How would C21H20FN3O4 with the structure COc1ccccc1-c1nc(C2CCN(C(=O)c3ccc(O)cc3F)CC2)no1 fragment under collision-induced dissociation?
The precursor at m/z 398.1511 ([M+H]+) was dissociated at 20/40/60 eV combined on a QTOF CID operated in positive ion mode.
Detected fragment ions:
77.0391:9 "C6H5+"
83.0296:8 "C5H4F+"
111.0250:5 "C6H4FO+"
127.0874:4
135.0451:100
139.0200:99 "C7H4FO2+"
260.1398:64 "C14H18N3O2+"
398.1520:30 "C21H21FN3O4+"
CCS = 187.8
